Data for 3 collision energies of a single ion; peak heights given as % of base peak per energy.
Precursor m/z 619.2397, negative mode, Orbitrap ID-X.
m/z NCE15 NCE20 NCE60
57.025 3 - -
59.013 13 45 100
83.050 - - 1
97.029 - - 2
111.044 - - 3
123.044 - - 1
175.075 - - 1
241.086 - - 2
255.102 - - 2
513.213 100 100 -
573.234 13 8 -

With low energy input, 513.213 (C28H33O9-) is the prominent product ion; with high energy input, 59.013 (C2H3O2-) is.
What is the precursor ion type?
[M+HCOO]-
What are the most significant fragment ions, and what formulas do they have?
573.234 C30H37O11-, 513.213 C28H33O9-, 59.013 C2H3O2-
Which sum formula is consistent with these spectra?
C30H38O11
Record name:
Isochuanliansu
Write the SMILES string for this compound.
CC(=O)OC1CC(O)C23COC(O)C1(C)C2CC(O)C1(C)C2C(=O)CC(c4ccoc4)C2(C)C(OC(C)=O)C(=O)C13
